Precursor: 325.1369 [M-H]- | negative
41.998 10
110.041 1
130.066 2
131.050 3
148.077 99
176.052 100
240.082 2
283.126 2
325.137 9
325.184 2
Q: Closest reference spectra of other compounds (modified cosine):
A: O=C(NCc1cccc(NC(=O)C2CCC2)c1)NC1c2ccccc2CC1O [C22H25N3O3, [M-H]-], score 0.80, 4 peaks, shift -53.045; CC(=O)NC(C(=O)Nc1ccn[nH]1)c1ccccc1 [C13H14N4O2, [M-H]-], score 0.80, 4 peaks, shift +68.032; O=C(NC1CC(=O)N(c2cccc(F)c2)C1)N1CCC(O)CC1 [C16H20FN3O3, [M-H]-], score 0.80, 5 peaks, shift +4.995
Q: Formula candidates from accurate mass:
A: C16H20F2N2O3 (-0.1 ppm), C14H22F4N2S (+0.6 ppm), C12H19FN8S (+1.3 ppm), C17H24FO3P (-1.6 ppm), C19H19FN2O2 (+3.4 ppm); 22 CHNOPSFCl formulas within 5 ppm
Q: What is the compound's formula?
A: C19H19FN2O2
Q: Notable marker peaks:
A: 41.998 = cyanate
Q: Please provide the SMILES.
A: O=C(CCc1ccccc1)NC1CC(=O)N(c2ccc(F)cc2)C1
Q: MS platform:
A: Orbitrap ID-X
Q: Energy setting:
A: NCE 30
